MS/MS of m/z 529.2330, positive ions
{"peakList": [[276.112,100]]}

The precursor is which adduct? [2M+Na]+
Monoisotopic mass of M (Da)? 253.1215
So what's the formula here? C15H15N3O
Translate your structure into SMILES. C#CCN(C)C(=O)c1cn(C)nc1-c1ccccc1
Instrument: Bruker timsTOF Pro 2
Which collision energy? 40 eV
CCS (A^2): 222.4
